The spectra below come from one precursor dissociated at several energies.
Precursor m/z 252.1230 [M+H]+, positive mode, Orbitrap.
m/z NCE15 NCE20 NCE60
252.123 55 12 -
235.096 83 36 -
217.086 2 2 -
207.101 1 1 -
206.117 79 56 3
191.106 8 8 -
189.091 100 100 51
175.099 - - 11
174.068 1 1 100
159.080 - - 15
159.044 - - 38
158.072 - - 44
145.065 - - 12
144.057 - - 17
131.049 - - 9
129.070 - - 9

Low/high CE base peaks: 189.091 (C12H13O2+) / 174.068 (C11H10O2+).
Which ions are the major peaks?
235.096 C13H15O4+; 206.117 C12H16NO2+; 189.091 C12H13O2+; 175.099 C11H13NO+; 174.068 C11H10O2+; 159.080 C11H11O+; 159.044 C10H7O2+; 158.072 C11H10O+
Neutral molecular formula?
C13H17NO4
Annotation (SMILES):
COc1ccc(OC)c2c1CCC(N)(C(=O)O)C2
